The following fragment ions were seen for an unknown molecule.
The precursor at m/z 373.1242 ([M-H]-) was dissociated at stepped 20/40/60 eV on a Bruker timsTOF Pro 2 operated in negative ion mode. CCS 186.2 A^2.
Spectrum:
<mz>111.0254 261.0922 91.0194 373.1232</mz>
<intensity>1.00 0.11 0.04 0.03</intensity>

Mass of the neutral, [M-H]- basis: 373.1242 + 1.0073 = 374.1315 Da
The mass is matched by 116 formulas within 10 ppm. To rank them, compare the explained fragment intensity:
C20H18N6S +0.3 ppm, 100%
C21H24Cl2N2 -0.5 ppm, 100%
C16H23FN2O5S +0.8 ppm, 100%
C27H18O2 +2.1 ppm, 100%
Coverage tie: C16H23FN2O5S and C27H18O2. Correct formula C16H23FN2O5S, mass error +0.8 ppm, RDBE 6.
Proposed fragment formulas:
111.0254 C6H4FO-, loss of C10H18N2O4S
91.0194 C6H3O-, loss of C10H19FN2O4S
Explained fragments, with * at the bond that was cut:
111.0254 *Oc1ccc(F)cc1
91.0194 *Oc1ccc(*)cc1
Structure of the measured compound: 2-{[2-(4-fluorophenoxy)ethyl](1-methanesulfonylpiperidin-4-yl)amino}acetic acid, C16H23FN2O5S, O(CCN(CC(=O)O)C1CCN(S(C)(=O)=O)CC1)c1ccc(F)cc1.
